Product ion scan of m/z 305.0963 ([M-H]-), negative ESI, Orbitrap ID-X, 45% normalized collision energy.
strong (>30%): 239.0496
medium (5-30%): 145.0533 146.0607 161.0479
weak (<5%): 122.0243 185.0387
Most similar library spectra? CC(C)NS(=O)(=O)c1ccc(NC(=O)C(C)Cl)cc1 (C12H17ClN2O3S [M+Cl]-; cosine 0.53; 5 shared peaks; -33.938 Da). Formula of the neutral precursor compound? C15H18N2O3S. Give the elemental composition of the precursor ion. C15H17N2O3S-. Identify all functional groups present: amide; sulfonamide; benzene ring. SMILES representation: CNS(=O)(=O)c1ccc(NC(=O)C2CC3C=CC2C3)cc1.
